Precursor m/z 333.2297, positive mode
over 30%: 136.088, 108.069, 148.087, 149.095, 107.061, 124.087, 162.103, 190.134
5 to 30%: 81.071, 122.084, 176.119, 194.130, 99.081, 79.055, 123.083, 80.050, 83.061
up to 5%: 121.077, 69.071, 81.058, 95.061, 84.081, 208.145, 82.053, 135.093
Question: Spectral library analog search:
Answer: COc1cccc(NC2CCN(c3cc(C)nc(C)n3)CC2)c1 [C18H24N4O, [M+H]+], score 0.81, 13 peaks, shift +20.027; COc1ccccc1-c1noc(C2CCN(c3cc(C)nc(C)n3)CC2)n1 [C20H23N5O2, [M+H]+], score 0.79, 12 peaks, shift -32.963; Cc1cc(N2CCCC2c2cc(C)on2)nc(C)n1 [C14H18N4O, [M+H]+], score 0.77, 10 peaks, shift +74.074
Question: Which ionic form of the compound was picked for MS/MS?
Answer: [M+H]+
Question: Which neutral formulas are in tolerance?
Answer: C18H28N4O2 (+3.6 ppm), C13H26F2N8 (-7.3 ppm), C15H29F5N2 (-8.0 ppm), C23H28N2 (-8.5 ppm); 14 CHNOPSFCl formulas within 10 ppm
Question: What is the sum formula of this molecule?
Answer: C18H28N4O2
Question: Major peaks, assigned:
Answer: 149.095 C10H13O+, 148.087 C8H10N3+, 136.088 C7H10N3+, 108.069 C6H8N2+, 107.061 C6H7N2+
Question: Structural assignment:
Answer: Cc1cc(N2CCCC2CNC(=O)C2(C)CCOCC2)nc(C)n1
Question: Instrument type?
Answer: Bruker timsTOF Pro 2
Question: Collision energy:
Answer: 60 eV
Question: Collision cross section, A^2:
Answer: 186.9
